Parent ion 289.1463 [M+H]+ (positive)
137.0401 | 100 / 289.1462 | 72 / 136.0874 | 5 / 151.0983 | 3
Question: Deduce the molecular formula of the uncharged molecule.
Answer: C15H17FN4O
Question: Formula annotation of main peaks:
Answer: 151.0983 C7H11N4+; 137.0401 C8H6FO+; 136.0874 C7H10N3+
Question: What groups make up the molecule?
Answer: amide, benzene ring, piperidine, aryl fluoride
Question: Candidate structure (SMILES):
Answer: Cc1ccc(C(=O)N2CCCCC2c2nnc[nH]2)c(F)c1
Question: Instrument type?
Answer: Bruker timsTOF Pro 2
Question: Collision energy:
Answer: 20 eV
Question: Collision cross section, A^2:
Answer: 163.7
